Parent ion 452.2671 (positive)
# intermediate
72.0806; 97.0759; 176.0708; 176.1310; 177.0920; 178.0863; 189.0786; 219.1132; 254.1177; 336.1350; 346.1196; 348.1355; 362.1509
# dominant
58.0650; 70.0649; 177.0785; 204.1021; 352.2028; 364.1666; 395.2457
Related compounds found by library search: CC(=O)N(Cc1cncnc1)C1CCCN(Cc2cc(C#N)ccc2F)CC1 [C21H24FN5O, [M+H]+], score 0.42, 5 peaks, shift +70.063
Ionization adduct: [M+H]+
exact_mass_neutral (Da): 451.2583
From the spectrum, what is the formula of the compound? C25H33N5O3
What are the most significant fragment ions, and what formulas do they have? 395.2457 C23H31N4O2+; 364.1666 C21H22N3O3+; 352.2028 C21H26N3O2+; 204.1021 C12H14NO2+; 177.0920 C11H13O2+; 176.0708 C10H10NO2+; 70.0649 C4H8N+; 58.0650 C3H8N+
What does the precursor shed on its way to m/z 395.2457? C2H3NO
Index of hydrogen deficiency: 12
Translate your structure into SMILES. CNC(=O)N1N=C(c2ccc(N3CCN(C)CC3)cc2)c2cc(OC)c(OC)cc2CC1C
Compound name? (rac)-BAY1238097
Instrument: Orbitrap ID-X
Energy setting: 45% (normalized)
